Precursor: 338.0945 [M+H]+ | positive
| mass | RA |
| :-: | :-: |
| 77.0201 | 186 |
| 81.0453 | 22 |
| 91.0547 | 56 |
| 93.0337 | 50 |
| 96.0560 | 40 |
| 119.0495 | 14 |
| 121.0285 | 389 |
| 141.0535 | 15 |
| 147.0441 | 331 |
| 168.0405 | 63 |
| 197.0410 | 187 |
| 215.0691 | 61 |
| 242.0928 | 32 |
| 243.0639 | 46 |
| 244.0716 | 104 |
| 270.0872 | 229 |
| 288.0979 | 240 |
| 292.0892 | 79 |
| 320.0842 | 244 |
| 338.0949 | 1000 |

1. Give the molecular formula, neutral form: C15H13F2N3O4
2. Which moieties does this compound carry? carboxylic acid, amide, benzene ring, pyrazole
3. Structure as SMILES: O=C(O)Cn1ccc(NC(=O)c2ccc(OC3CC3(F)F)cc2)n1
4. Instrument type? Bruker timsTOF Pro 2
5. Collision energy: stepped 20/40/60 eV
6. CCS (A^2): 182.6
